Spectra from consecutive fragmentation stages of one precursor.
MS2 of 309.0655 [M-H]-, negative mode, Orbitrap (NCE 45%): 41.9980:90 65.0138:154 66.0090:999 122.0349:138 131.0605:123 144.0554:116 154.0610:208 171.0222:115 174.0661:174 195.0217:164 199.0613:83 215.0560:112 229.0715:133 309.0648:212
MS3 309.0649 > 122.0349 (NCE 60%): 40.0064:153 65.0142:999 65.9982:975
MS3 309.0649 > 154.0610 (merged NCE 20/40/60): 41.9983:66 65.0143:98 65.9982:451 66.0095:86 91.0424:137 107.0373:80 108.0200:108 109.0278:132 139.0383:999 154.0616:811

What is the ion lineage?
C12H13N4O4S- -(C6H5NO2S)-> C6H8N3O2-
1. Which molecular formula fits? C12H14N4O4S
2. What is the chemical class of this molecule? Benzene and substituted derivatives / Benzenesulfonamides
3. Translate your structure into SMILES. COc1nc(NS(=O)(=O)c2ccc(N)cc2)cc(OC)n1
4. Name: sulfadimethoxine
